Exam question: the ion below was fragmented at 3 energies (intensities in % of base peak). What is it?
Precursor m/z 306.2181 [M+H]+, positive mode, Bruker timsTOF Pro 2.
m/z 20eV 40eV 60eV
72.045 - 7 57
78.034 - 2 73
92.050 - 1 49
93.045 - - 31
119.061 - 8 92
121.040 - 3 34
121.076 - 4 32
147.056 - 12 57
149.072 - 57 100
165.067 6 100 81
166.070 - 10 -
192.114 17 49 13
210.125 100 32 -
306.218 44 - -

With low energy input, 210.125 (C10H16N3O2+) is the prominent product ion; with high energy input, 149.072 (C8H9N2O+) is.
What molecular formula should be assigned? C17H27N3O2. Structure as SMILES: CC1CCCCC1OCCNc1ccc(C(=O)N(C)C)cn1.
